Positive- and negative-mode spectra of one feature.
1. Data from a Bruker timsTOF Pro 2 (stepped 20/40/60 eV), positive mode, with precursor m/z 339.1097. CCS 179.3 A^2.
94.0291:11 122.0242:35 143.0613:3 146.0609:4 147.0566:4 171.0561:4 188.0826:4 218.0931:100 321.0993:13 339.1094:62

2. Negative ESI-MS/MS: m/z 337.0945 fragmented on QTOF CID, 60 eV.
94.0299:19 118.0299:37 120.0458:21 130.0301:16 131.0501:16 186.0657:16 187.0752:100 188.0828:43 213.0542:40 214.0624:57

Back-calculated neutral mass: 338.1024 from 339.1097 as [M+H]+, 338.1018 from 337.0945 as [M-H]-.
State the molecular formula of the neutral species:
C17H14N4O4
Assign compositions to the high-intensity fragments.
from the [M+H]+ precursor, 321.0993 C17H13N4O3+; 218.0931 C11H12N3O2+; 188.0826 C10H10N3O+; 122.0242 C6H4NO2+; 94.0291 C5H4NO+
Structure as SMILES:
O1COc2ccc(-c3c(NC(=O)c4cccnc4O)n[nH]c3C)cc21
